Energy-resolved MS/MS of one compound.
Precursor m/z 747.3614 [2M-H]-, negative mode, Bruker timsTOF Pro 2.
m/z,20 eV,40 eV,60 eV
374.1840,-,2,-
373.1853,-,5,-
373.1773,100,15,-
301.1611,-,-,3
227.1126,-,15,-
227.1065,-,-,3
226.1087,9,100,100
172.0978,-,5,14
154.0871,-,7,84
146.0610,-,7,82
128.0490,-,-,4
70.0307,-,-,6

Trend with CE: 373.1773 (C20H25N2O5-) dominant early, 226.1087 (C11H16NO4-) dominant late.
Question: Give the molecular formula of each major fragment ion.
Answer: 373.1773 C20H25N2O5-, 226.1087 C11H16NO4-, 172.0978 C8H14NO3-, 154.0871 C8H12NO2-, 146.0610 C9H8NO-
Question: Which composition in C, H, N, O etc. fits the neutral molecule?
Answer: C20H26N2O5
Question: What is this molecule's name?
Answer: 3-[3-(2-oxo-1,2,3,4-tetrahydroquinolin-1-yl)-N-[(oxolan-2-yl)methyl]propanamido]propanoic acid
Question: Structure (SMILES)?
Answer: O=C(O)CCN(CC1CCCO1)C(=O)CCN1C(=O)CCc2ccccc21
